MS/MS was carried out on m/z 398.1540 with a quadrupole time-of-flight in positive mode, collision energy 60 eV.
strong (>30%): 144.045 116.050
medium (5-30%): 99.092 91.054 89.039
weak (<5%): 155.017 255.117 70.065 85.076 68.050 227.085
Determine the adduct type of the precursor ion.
[M+H]+
Formula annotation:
C21H23N3O3S
Any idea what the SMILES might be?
Cc1ccc(S(=O)(=O)N2CCCN(C(=O)c3c[nH]c4ccccc34)CC2)cc1
